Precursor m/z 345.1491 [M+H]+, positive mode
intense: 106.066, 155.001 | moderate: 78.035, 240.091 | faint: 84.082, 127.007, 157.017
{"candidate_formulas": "C16H20N6OS (-0.3 ppm), C14H29ClO5S (-1.7 ppm), C18H21ClN4O (+4.2 ppm), C18H20F4O2 (+5.5 ppm), C13H21ClF4N4 (+8.0 ppm); 68 CHNOPSFCl formulas within 10 ppm", "formula": "C18H21ClN4O", "diagnostic_ions": "84.082 = tetrahydropyridinium (piperidine type)", "smiles": "C1CCCN(C(=O)c2cnc(NC(C)c3ccccn3)c(Cl)c2)C1", "instrument": "Bruker timsTOF Pro 2", "collision_energy": "40 eV"}
